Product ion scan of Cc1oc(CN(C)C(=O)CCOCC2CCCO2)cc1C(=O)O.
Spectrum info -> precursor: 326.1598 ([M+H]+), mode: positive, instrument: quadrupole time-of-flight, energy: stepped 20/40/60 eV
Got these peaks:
| m/z | rel. int. | ion |
|---|---|---|
| 79.0184 | 5 | C5H3O+ |
| 85.0654 | 5 | C5H9O+ |
| 86.0615 | 3 | C4H8NO+ |
| 93.0340 | 4 | C6H5O+ |
| 104.0710 | 4 | C4H10NO2+ |
| 121.0290 | 40 | C7H5O2+ |
| 139.0395 | 100 | C7H7O3+ |
| 188.1287 | 33 | C9H18NO3+ |
